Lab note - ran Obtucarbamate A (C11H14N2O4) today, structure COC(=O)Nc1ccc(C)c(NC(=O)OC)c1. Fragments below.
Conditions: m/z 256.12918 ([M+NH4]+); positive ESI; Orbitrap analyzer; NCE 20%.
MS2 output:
207.07648(100) = C10H11N2O3+;175.05028(21) = C9H7N2O2+;239.10269(15) = C11H15N2O4+
